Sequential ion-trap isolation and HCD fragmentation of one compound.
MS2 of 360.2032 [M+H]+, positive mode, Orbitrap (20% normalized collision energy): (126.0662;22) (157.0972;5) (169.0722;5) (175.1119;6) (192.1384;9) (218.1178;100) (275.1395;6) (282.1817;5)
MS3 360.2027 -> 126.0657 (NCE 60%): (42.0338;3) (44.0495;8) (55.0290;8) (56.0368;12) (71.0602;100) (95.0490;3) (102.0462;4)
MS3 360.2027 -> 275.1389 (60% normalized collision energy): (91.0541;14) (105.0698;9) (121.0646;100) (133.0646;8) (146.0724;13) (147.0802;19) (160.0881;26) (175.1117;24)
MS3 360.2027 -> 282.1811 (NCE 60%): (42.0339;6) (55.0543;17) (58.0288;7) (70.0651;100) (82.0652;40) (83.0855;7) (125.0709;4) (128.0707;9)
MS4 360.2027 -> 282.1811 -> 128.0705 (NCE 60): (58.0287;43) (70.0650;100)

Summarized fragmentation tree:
C18H26N5O3+ -(C13H18N2O2)-> C5H8N3O+
FORMULA	C18H25N5O3
SMILES	COc1cccc(C2CCN(C(=O)NCc3nc(N(C)C)no3)CC2)c1
